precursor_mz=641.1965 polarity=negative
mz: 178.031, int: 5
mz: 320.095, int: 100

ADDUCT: [2M-H]-
FORMULA: C16H16FNO5
SMILES: O=C(NCC1(C(=O)O)CCOCC1)c1cc2cc(F)ccc2o1
INSTRUMENT: Bruker timsTOF Pro 2
COLLISION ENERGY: 40 eV
CCS: 230.0
